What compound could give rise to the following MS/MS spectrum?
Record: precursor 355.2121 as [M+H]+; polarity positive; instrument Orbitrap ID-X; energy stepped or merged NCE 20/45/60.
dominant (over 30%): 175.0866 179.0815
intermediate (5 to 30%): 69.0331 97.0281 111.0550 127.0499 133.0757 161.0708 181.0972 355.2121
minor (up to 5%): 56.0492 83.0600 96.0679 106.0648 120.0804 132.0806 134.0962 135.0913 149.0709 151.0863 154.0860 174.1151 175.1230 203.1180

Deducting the [M+H]+ adduct from the precursor gives 355.2121 - 1.0073 = 354.2048 Da.
Of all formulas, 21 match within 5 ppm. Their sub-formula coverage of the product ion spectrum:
C20H26N4O2 -2.1 ppm, 100%
C13H23FN10O +2.2 ppm, 51%
C12H28ClFN8O -2.9 ppm, 58%
C13H26N10S -4.1 ppm, 61%
The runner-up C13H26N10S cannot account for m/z 175.0866, which C20H26N4O2 explains as C10H11N2O+.
Looks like C20H26N4O2 is the answer: fragments fit, -2.1 ppm, RDBE 10.
The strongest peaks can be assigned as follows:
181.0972 C9H13N2O2+, loss of C11H14N2
179.0815 C9H11N2O2+, loss of C11H16N2
175.0866 C10H11N2O+, loss of C10H16N2O
133.0757 C8H9N2+, loss of C12H18N2O2
111.0550 C5H7N2O+, loss of C15H20N2O
97.0281 C5H5O2+, loss of C15H22N4
69.0331 C4H5O+, loss of C16H22N4O
Fragment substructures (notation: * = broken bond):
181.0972 *C(=O)C1CCOC1c1nccn1C
179.0815 *C(=O)C1CCOC1c1nccn1C
111.0550 *OC(*)c1nccn1C
97.0281 *C(=O)C1CCOC1*
Final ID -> Cn1ccnc1C1OCCC1C(=O)N1CCCN(c2ccccc2)CC1 | C20H26N4O2
WARNING: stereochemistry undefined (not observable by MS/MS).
